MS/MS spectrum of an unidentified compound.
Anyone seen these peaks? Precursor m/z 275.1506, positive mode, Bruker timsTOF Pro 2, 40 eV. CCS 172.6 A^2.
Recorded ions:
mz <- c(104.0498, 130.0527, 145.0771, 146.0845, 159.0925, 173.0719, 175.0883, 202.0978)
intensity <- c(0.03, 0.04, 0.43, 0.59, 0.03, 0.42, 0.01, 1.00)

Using [M+H]+, the arithmetic 275.1506 - 1.0073 gives 274.1433 Da for M.
10 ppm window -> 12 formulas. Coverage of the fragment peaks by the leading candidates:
C6H20ClFN8O +0.2 ppm, 56%
C14H18N4O2 +1.3 ppm, 100%
C9H19ClN8 +4.4 ppm, 17%
C9H18F4N4O +6.0 ppm, 56%
m/z 175.0883 cannot arise from C9H18F4N4O, but from C14H18N4O2 it is readily C10H11N2O+.
Top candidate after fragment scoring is C14H18N4O2 at +1.3 ppm with RDBE 8.
Which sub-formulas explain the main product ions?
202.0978 C11H12N3O+, loss of C3H7NO
173.0719 C10H9N2O+, loss of C4H10N2O
146.0845 C9H10N2+, loss of C5H9N2O2
145.0771 C9H9N2+, loss of C5H10N2O2
130.0527 C8H6N2+, loss of C6H13N2O2
Annotation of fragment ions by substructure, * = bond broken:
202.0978 *CNC(=O)c1ccc2c(c1)nc(C)n2C
173.0719 *C(=O)c1ccc2c(c1)nc(C)n2C
146.0845 *c1ccc2c(c1)nc(C)n2C
145.0771 *c1ccc2c(c1)nc(C)n2C
The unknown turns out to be 2-[(1,2-dimethyl-1H-1,3-benzodiazol-5-yl)formamido]-N,N-dimethylacetamide; its formula is C14H18N4O2 and its SMILES is Cc1nc2cc(C(=O)NCC(=O)N(C)C)ccc2n1C.
